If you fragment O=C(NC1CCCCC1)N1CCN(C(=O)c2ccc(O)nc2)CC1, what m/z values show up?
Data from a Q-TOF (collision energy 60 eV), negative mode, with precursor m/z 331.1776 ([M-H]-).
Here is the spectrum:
strong (>30%): 93.0207 122.0236 163.0486
medium (5-30%): 149.0348 206.0942
weak (<5%): 94.0280 95.0148
CCS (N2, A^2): 193.1
